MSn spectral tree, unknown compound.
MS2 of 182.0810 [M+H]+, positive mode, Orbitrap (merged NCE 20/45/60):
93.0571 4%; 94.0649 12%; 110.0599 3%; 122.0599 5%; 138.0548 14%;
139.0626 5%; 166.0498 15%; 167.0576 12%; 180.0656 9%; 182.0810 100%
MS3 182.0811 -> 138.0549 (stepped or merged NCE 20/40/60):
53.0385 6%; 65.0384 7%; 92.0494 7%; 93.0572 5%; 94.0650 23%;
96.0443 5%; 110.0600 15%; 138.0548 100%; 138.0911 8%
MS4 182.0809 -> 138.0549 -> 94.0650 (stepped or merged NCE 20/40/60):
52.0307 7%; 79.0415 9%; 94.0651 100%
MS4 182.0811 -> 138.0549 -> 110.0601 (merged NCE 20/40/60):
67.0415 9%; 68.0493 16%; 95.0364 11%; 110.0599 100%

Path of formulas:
C9H12NO3+ -(C2H4O)-> C7H8NO2+ -(CO2)-> C6H8N+
C9H12NO3+ -(C2H4O)-> C7H8NO2+ -(CO)-> C6H8NO+
{"formula": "C9H11NO3", "smiles": "CCc1cc(C(=O)O)cn(C)c1=O"}
